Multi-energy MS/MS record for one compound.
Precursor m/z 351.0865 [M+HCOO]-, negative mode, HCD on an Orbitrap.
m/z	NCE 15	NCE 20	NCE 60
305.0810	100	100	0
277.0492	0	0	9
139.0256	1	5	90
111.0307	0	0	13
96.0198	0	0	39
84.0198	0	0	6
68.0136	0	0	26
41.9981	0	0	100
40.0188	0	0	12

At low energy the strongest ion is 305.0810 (C14H14ClN4O2-), but at high energy 41.9981 (CNO-) outgrows it.
Q: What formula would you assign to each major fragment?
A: 305.0810 C14H14ClN4O2-, 139.0256 C4H3N4O2-, 111.0307 C3H3N4O-, 96.0198 C3H2N3O-, 41.9981 CNO-, 40.0188 C2H2N-
Q: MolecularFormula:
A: C14H15ClN4O2
Q: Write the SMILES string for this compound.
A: O=C(NCc1n[nH]c(=O)[nH]1)C1(c2cccc(Cl)c2)CCC1
